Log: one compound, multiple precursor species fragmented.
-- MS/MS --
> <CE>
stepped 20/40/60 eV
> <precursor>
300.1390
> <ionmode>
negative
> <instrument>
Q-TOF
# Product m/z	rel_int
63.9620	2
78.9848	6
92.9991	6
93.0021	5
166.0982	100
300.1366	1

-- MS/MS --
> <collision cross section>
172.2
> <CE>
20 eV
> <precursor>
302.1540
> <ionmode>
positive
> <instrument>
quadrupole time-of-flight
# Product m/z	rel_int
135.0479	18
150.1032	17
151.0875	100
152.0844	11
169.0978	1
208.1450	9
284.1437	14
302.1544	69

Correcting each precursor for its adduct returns 301.1463 from 300.1390 as [M-H]-, 301.1467 from 302.1540 as [M+H]+.
Question: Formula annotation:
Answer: C13H23N3O3S
Question: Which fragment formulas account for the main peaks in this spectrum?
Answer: from the [M+H]+ precursor, 284.1437 C13H22N3O2S+; 208.1450 C11H18N3O+; 151.0875 C8H11N2O+; 150.1032 C8H12N3+; 135.0479 C5H11O2S+
Question: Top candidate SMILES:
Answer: CC(C)Cc1cc(C(=O)NC(C)CS(=O)(=O)CC)[nH]n1
